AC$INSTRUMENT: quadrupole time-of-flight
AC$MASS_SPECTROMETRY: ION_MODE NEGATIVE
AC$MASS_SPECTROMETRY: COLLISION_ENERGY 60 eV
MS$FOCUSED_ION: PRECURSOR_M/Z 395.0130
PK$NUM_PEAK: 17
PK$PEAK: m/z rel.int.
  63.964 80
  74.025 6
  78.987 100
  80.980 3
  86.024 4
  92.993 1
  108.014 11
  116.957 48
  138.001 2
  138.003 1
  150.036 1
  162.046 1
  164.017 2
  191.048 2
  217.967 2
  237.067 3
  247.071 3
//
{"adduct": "[M-H]-", "formula": "C13H17ClN2O6S2", "smiles": "CS(=O)(=O)N(CC(=O)O)CC1CN(C(=O)c2ccc(Cl)s2)CCO1"}
